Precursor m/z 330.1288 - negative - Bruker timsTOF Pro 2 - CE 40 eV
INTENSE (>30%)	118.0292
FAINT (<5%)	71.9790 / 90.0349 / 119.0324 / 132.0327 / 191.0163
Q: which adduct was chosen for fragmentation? [M-H]-. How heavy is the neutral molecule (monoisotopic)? 331.1354. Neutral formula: C17H21N3O2S. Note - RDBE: 9. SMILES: Oc1ccc(-c2nnc(NC3CCOC4(CCCC4)C3)s2)cc1.
